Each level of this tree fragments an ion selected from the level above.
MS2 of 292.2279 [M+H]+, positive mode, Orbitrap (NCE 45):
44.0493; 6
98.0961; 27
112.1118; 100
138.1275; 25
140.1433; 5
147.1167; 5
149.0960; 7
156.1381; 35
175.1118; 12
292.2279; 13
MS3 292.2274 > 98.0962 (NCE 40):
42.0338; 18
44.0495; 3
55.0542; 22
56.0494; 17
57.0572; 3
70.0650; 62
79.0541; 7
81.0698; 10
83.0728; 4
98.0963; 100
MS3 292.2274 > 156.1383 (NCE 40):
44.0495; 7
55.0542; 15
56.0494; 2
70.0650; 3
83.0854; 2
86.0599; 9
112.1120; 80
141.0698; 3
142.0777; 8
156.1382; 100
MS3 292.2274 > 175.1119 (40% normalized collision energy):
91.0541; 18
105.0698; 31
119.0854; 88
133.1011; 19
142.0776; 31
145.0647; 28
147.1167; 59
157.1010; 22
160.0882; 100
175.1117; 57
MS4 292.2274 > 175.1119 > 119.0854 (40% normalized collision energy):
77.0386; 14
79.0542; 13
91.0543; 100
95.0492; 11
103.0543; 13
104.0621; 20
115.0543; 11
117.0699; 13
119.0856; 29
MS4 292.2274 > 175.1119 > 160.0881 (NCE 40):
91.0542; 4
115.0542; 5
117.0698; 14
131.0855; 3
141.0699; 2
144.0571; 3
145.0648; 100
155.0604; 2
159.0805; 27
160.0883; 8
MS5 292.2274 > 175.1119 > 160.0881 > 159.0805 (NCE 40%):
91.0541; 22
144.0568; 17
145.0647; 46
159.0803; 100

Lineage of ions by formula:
C18H30NO2+ -(C12H18O2)-> C6H12N+
C18H30NO2+ -(C9H12O)-> C9H18NO+
C18H30NO2+ -(C6H15NO)-> C12H15O+ -(C3H4O)-> C9H11+
C18H30NO2+ -(C6H15NO)-> C12H15O+ -(CH3)-> C11H12O+ -(H)-> C11H11O+
Determine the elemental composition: C18H29NO2. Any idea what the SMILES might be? Cc1cc(C)c(C)c(OCC(O)CN2CCCCC2C)c1.
